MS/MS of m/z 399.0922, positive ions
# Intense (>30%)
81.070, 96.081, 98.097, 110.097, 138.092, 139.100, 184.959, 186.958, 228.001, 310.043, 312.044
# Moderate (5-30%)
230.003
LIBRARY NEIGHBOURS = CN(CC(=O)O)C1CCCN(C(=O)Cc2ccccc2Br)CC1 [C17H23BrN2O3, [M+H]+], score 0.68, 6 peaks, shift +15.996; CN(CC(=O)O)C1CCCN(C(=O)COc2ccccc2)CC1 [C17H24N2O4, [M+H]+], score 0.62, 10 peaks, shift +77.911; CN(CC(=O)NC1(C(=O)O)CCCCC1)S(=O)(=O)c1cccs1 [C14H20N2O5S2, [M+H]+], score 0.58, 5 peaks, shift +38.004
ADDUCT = [M+H]+
NEUTRAL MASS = 398.0841
FORMULA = C17H23BrN2O4
NAME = 2-({1-[2-(3-bromophenoxy)acetyl]azepan-4-yl}(methyl)amino)acetic acid
SMILES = CN(CC(=O)O)C1CCCN(C(=O)COc2cccc(Br)c2)CC1
INSTRUMENT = Bruker timsTOF Pro 2
COLLISION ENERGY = 40 eV
CCS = 176.2
